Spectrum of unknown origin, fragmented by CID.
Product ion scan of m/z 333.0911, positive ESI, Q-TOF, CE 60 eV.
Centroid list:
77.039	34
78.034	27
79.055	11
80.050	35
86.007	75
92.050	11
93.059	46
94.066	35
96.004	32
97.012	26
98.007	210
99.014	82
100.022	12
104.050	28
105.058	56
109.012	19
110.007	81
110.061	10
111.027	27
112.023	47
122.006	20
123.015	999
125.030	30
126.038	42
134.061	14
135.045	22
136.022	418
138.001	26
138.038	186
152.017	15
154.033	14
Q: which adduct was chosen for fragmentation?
[M+H]+
Q: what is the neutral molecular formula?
C16H16N2O4S
Which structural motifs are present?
carboxylic acid; amide; benzene ring; thiazole
Output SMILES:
Cc1cc(NC(=O)c2cnc(C3CCCO3)s2)ccc1C(=O)O
